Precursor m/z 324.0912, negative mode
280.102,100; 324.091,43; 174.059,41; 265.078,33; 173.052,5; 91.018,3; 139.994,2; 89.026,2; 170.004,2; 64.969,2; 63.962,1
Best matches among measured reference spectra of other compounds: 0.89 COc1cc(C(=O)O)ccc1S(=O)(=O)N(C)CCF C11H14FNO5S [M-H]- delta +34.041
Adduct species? [M-H]-
Determine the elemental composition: C15H19NO5S
Which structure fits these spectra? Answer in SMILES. C12CC1CCCC2NS(=O)(=O)c1ccc(C(=O)O)cc1OC
MS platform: Bruker timsTOF Pro 2
Energy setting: 20/40/60 eV combined
Collision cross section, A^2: 190.9
